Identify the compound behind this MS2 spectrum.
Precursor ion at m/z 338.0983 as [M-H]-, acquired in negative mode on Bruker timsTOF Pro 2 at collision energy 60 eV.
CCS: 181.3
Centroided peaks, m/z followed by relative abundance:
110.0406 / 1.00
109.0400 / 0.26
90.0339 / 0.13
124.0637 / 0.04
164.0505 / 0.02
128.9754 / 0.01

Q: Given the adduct [M-H]-, what is the neutral mass? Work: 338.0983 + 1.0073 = 339.1056 Da.
Accurate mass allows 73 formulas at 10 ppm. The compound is C15H18FN3O3S (+0.8 ppm, 8 rings plus double bonds).
Here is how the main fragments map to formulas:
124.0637 C6H8N2O-, loss of C9H9FNO2S
110.0406 C6H5FN-, loss of C9H12N2O3S
109.0400 C5H5N2O-, loss of C10H12FNO2S
90.0339 C6H4N-, loss of C9H13FN2O3S
Q: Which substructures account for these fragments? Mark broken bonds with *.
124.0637 *Cc1nc(C(C)C)no1
110.0406 *Nc1cccc(F)c1
109.0400 *c1nc(C(C)C)no1
90.0339 *Nc1cccc(*)c1
Pretty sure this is CC(C)c1noc(CS(=O)C(C)C(=O)Nc2cccc(F)c2)n1 - formula checks out as C15H18FN3O3S.
